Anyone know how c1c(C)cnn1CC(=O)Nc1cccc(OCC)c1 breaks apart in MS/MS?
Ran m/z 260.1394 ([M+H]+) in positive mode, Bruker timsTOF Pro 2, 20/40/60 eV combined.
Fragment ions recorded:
data = {
    68.050: 25,
    77.039: 21,
    95.061: 999,
    122.061: 113,
    150.056: 23,
    150.092: 202,
    178.087: 32,
    242.129: 31,
    260.140: 349
}
